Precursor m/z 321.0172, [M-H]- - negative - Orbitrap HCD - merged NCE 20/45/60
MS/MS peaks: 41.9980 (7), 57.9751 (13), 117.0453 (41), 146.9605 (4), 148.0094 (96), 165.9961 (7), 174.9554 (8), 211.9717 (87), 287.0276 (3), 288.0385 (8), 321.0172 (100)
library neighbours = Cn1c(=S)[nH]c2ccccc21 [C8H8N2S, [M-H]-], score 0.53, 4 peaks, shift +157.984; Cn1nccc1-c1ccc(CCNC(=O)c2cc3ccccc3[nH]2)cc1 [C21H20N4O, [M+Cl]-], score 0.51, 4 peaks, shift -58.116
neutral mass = 322.0246
candidate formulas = C14H11FN2O2S2 (-0.4 ppm), C14H8F6S (-1.9 ppm), C8H11ClN6O4S (-1.9 ppm), C16H6F4O3 (-2.6 ppm), C11H12F2N2O3S2 (-3.9 ppm); 55 CHNOPSFCl formulas within 5 ppm
formula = C14H11FN2O2S2
rdbe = 10
smiles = O=S1(=O)N=C(SCc2ccc(F)cc2)Nc2ccccc21
